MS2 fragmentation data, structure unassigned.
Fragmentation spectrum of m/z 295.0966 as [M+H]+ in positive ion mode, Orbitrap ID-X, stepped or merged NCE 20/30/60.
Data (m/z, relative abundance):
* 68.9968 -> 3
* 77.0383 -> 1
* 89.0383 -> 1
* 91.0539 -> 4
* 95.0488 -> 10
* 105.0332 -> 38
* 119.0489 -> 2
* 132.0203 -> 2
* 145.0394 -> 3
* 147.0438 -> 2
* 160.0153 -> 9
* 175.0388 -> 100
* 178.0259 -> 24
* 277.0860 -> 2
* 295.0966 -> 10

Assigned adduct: [M+H]+. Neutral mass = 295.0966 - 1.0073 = 294.0893 Da.
Tolerance 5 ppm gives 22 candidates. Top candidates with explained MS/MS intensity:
C9H16FN4O4P 0.0 ppm, 98%
C18H14O4 +0.4 ppm, 99%
C8H12F2N6O4 +1.7 ppm, 98%
C15H15FO5 -3.5 ppm, 99%
Equal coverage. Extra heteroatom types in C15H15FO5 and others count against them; C18H14O4 stands (+0.4 ppm, RDBE 12).
Here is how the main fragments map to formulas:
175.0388 C10H7O3+, loss of C8H8O
160.0153 C9H4O3+, loss of C9H11O
105.0332 C7H5O+, loss of C11H10O3; benzoyl
91.0539 C7H7+, loss of C11H8O4
Possible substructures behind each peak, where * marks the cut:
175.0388 *C(=O)c1ccc2occc2c1OC
160.0153 *Oc1c(C(*)=O)ccc2occc12
105.0332 *C(=O)c1ccccc1
Biosynthetic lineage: Shikimates and Phenylpropanoids / Flavonoids
Conclusion: Pongamol, C18H14O4, COc1c(C(=O)CC(=O)c2ccccc2)ccc2occc12.
